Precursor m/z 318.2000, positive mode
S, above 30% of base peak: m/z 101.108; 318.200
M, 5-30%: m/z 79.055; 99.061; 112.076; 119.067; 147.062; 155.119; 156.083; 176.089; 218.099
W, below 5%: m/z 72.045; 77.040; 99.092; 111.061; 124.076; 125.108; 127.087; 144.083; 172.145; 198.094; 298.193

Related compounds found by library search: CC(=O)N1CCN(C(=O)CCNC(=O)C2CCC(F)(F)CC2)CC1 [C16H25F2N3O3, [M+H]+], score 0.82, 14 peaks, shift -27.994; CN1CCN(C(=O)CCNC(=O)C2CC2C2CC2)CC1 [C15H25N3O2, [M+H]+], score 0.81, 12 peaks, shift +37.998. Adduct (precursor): [M+H]+. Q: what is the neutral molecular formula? C15H25F2N3O2. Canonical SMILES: CN1CCN(C(=O)CCNC(=O)C2CCCC(F)(F)C2)CC1. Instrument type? Bruker timsTOF Pro 2. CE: 20/40/60 eV combined.
